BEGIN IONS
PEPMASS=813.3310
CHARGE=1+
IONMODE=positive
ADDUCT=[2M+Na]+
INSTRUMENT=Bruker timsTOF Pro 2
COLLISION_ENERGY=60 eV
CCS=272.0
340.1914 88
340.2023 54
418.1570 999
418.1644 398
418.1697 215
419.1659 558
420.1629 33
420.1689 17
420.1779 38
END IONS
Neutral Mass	395.1706
Formula	C19H21N7O3
Rdbe	13
